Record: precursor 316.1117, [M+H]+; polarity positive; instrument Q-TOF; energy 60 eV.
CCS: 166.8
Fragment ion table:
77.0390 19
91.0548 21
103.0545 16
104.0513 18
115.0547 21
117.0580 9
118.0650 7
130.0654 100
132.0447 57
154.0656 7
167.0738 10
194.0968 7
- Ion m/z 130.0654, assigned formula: C9H8N+
- Which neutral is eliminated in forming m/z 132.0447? C8H12N2OS
- Candidate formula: C16H17N3O2S
- List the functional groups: amide; methoxy; benzene ring
- Molecular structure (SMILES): COC1Cc2ccccc2N(C(=O)c2snnc2C2CC2)C1
- So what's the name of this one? 1-(4-cyclopropyl-1,2,3-thiadiazole-5-carbonyl)-3-methoxy-1,2,3,4-tetrahydroquinoline
